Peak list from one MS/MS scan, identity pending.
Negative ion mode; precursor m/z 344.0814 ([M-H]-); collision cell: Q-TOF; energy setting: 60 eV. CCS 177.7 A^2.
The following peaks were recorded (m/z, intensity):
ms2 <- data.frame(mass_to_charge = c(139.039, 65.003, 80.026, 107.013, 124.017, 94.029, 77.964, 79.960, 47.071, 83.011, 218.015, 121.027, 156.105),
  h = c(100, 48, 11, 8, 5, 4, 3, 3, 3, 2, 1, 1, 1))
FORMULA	C14H19NO7S
SMILES	COC(=O)c1cc(S(=O)(=O)N2CCCCC2(C)C(=O)O)oc1C
NAME	1-{[4-(methoxycarbonyl)-5-methylfuran-2-yl]sulfonyl}-2-methylpiperidine-2-carboxylic acid
